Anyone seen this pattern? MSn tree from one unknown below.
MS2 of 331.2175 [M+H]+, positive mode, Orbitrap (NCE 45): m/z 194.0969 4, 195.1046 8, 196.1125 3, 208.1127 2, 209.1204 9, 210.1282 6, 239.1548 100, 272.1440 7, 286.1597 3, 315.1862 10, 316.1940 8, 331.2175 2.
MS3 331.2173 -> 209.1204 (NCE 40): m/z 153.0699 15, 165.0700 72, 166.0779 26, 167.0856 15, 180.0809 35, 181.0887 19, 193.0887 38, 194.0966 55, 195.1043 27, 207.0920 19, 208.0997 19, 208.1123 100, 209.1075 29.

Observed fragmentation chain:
C23H27N2+ -(C8H12N)-> C15H15N+
{"formula": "C23H26N2", "smiles": "CN(C)c1ccc(C(c2ccccc2)c2ccc(N(C)C)cc2)cc1", "name": "Leucomalachite green"}
